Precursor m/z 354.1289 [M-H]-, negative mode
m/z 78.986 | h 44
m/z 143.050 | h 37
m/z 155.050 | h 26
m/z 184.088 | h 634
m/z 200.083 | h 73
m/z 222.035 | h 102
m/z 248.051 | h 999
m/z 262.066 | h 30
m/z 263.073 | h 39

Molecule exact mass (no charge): 355.1354. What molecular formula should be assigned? C19H21N3O2S. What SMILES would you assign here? CCC(Cc1ccccc1)Nc1ncnc2ccc(S(C)(=O)=O)cc12. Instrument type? Bruker timsTOF Pro 2. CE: 40 eV. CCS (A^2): 188.5.
